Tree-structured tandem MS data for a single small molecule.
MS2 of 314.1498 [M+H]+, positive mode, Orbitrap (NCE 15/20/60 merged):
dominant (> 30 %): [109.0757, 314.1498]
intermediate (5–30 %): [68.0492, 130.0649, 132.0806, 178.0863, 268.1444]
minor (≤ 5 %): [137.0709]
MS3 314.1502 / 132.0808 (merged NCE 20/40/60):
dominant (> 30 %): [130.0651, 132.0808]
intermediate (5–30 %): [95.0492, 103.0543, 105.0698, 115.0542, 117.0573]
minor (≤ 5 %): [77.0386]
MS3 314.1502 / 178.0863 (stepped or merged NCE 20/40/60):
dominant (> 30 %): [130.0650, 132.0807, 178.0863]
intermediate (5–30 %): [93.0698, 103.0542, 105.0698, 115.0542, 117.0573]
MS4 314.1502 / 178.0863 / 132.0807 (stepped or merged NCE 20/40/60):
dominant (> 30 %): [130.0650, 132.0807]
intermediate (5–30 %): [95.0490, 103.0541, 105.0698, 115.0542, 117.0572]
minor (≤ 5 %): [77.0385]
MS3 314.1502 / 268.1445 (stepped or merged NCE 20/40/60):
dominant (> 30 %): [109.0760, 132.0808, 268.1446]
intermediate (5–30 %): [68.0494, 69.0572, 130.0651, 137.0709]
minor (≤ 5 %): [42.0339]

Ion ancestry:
C17H20N3O3+, minus C8H10N2O3 gives C9H10N+
C17H20N3O3+, minus C7H8N2O gives C10H12NO2+, minus CH2O2 gives C9H10N+
C17H20N3O3+, minus CH2O2 gives C16H18N3O+
Q: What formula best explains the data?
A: C17H19N3O3
Q: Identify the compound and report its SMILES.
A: Cc1n[nH]c(C)c1CC(=O)N1Cc2ccccc2C(C(=O)O)C1
